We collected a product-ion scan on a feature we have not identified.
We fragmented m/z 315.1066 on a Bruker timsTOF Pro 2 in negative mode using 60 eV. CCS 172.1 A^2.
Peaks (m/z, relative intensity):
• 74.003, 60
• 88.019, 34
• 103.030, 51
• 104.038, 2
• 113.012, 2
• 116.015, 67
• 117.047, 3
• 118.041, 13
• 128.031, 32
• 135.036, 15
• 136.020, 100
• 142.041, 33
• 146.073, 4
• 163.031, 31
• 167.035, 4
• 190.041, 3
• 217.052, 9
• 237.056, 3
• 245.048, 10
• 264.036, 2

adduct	[M-H]-
formula	C16H14F2N4O
smiles	CCN(CC(=O)Nc1c(F)cccc1F)c1ccc(C#N)nc1
